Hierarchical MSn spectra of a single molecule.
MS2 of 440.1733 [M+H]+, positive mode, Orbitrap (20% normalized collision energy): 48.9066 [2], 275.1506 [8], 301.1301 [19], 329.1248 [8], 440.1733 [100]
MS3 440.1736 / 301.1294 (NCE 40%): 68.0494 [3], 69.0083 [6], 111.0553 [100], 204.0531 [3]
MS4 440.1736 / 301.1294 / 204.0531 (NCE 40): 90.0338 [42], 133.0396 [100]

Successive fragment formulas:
C22H23FN5O4+, minus C7H6FNO gives C15H17N4O3+
{"formula": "C22H22FN5O4", "smiles": "CCCc1nc2c3cc(OC)c(OC)cc3n(CC(=O)Nc3ccc(F)cc3)c(=O)n2n1"}
